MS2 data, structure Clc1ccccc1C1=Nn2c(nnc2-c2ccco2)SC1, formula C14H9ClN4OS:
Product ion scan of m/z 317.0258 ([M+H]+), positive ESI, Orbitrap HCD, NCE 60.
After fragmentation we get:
strong (>30%): 94.0283 180.0225
medium (5-30%): 59.9899 80.0490 81.0443 84.9850 87.0007 93.0205 108.0553 121.0393 123.0008 136.0503 150.9958 152.0274
weak (<5%): 43.0288 58.9946 71.9898 109.0393 124.0213 138.0105
